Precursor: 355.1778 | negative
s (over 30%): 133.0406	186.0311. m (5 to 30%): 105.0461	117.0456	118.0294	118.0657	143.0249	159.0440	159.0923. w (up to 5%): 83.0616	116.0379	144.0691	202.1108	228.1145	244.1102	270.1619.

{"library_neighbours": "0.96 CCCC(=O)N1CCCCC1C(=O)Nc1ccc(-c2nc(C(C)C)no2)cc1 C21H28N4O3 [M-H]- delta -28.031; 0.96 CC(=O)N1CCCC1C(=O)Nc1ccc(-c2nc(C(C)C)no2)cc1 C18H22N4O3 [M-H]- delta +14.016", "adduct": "[M-H]-", "candidate_formulas": "C11H26ClFN8O2 (-0.1 ppm), C19H24N4O3 (+0.7 ppm), C14H27F3N4OS (-1.9 ppm), C13H25N8O2P (+3.6 ppm), C15H28N6S2 (+9.5 ppm); 51 CHNOPSFCl formulas within 10 ppm", "formula": "C19H24N4O3", "name": "1-acetyl-N-{4-[3-(propan-2-yl)-1,2,4-oxadiazol-5-yl]phenyl}piperidine-2-carboxamide", "smiles": "CC(=O)N1CCCCC1C(=O)Nc1ccc(-c2nc(C(C)C)no2)cc1", "instrument": "Bruker timsTOF Pro 2", "collision_energy": "60 eV", "ccs": "198.0"}
